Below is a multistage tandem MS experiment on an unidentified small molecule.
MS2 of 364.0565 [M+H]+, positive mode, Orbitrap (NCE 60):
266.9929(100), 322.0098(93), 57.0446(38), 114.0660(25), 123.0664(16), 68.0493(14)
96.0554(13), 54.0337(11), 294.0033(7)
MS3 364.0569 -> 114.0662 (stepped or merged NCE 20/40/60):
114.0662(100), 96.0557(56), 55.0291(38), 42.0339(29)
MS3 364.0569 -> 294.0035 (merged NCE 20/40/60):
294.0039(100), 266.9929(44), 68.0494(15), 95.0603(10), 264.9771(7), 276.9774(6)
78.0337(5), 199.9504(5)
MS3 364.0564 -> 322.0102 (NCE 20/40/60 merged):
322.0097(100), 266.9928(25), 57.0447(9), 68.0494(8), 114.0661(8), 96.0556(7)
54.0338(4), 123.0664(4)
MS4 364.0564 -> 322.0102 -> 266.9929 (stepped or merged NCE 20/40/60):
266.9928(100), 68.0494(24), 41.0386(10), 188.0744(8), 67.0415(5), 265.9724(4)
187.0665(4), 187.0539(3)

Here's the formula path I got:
C15H16BrFN5+ -(C3H6)-> C12H10BrFN5+ -(CHN3)-> C11H9BrFN2+
{"formula": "C15H15BrFN5", "smiles": "Cc1nc(-c2cnc(-c3ccc(Br)cc3F)[nH]2)n(C(C)C)n1"}
